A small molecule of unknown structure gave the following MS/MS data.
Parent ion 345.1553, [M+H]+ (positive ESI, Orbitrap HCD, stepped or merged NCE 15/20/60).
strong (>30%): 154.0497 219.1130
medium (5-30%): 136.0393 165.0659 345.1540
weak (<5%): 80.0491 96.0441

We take [M+H]+, so the intact neutral weighs 345.1553 - 1.0073 = 344.1480 Da.
Filtering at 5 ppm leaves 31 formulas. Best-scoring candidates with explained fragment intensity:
C12H21ClN8O2 +1.2 ppm, 100%
C17H20N4O4 -1.3 ppm, 100%
C11H21N8O3P +1.7 ppm, 100%
C10H17FN10O3 +3.2 ppm, 100%
C14H21FN4O5 -4.6 ppm, 100%
Fragment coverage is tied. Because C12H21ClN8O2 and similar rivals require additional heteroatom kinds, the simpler C17H20N4O4 is chosen (-1.3 ppm; RDBE 10).
Which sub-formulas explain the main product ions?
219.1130 C12H15N2O2+, loss of C5H6N2O2
165.0659 C8H9N2O2+, loss of C9H12N2O2
136.0393 C7H6NO2+, loss of C10H15N3O2
Structural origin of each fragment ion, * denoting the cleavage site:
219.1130 *C1CCCN(C(=O)c2cccn(C)c2=O)C1
136.0393 *C(=O)c1cccn(C)c1=O
Assigned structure COc1nccnc1OC1CCCN(C(=O)c2cccn(C)c2=O)C1; molecular formula C17H20N4O4.
